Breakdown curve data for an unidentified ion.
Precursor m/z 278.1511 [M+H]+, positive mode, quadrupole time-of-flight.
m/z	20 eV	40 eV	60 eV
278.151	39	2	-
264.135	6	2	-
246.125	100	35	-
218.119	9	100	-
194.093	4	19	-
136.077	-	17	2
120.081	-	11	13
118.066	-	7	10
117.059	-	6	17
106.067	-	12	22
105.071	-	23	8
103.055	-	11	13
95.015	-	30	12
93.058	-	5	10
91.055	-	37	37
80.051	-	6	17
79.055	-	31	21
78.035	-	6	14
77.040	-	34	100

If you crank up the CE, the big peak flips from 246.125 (C13H16N3O2+) to 77.040 (C6H5+).
{"formula": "C14H19N3O3", "smiles": "O(C)C(=O)c1ccc(N2CC(C)OC(C3CC3)C2)nn1"}
